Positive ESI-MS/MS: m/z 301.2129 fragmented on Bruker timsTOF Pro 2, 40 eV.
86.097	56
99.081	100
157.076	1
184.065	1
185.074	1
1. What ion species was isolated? [M+H]+
2. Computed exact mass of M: 300.2049
3. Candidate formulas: C15H28N2O4 (+2.4 ppm), C16H29FN2S (+6.9 ppm), C10H26F2N6O2 (-9.7 ppm); 9 CHNOPSFCl formulas within 10 ppm
4. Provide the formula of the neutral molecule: C15H28N2O4
5. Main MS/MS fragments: 99.081 C6H11O+, 86.097 C5H12N+
6. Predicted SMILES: O=C(NC(CC(C)C)C(=O)NCCO)C1OC(C)CC1C
